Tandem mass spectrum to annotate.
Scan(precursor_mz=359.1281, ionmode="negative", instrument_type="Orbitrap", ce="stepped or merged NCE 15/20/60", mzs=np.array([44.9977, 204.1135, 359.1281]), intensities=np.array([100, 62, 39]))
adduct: [M+Cl]-
formula: C18H20N4O2
groups: urea, benzene ring, piperazine
name: 1,4-Piperazinedicarboxanilide
smiles: C1CN(C(=O)Nc2ccccc2)CCN1C(=O)Nc1ccccc1
